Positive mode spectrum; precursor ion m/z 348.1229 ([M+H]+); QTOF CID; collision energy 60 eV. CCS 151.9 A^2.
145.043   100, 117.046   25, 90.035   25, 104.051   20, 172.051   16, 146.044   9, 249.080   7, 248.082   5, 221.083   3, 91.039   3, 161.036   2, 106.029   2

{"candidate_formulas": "C11H23F2N3O3S2 (+2.1 ppm), C14H19F6NS (+4.0 ppm), C17H13N7O2 (+7.3 ppm), C13H19ClF5N3 (-9.1 ppm); 77 CHNOPSFCl formulas within 10 ppm", "formula": "C17H13N7O2", "smiles": "NC(=O)c1n[nH]c2ccc(NC(=O)c3ccc(-n4cnnc4)cc3)cc12"}
